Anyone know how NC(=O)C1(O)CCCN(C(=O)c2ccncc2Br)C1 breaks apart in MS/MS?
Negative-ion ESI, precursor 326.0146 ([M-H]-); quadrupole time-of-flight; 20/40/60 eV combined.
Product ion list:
78.9191	100	Br-
96.0465	5	C5H6NO-
201.0672	6	C11H9N2O2-
262.9807	5	C11H8BrN2O-
280.0075	21	C11H11BrN3O-
281.0005	6
326.0125	40	C12H13BrN3O3-
